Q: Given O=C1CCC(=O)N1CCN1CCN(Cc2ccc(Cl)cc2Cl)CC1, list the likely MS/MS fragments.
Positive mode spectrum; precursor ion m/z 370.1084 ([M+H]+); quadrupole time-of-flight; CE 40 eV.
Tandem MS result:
low abundance [≤ 5 %]: 169.0979 | less abundant [5–30 %]: 126.0555, 210.1245, 84.0687, 370.1099, 111.0923 | abundant [> 30 %]: 158.9766, 99.0923
